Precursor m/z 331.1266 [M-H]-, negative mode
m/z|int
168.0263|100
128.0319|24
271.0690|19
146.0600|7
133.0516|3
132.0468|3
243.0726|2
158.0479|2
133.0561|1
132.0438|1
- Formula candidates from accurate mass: C10H20ClF3N6O (-0.1 ppm), C9H20F3N6O2P (+0.4 ppm), C18H18F2N2O2 (+0.7 ppm), C13H21FN4O3S (+6.1 ppm); 61 CHNOPSFCl formulas within 10 ppm
- What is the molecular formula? C18H18F2N2O2
- Report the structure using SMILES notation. COc1cccc2c1N(CC(=O)Nc1cc(F)cc(F)c1)CCC2
- Instrument: Bruker timsTOF Pro 2
- Collision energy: 40 eV
- CCS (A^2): 177.8
